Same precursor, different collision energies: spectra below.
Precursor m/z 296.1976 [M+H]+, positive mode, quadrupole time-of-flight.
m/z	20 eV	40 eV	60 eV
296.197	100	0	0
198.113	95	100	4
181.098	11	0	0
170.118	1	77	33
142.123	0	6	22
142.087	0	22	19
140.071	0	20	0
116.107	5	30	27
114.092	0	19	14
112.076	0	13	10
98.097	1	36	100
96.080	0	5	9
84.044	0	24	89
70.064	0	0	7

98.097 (C6H12N+) becomes the base peak at high energy, while 296.197 (C15H26N3O3+) holds that role at low energy.
FRAGMENTS	181.098 C9H13N2O2+; 170.118 C9H16NO2+; 142.123 C8H16NO+; 142.087 C7H12NO2+; 140.071 C7H10NO2+; 116.107 C6H14NO+; 114.092 C6H12NO+; 112.076 C6H10NO+
FORMULA	C15H25N3O3
SMILES	n1oc(CCC(=O)N2CC(C)OC(C)C2)nc1C(C)(C)C
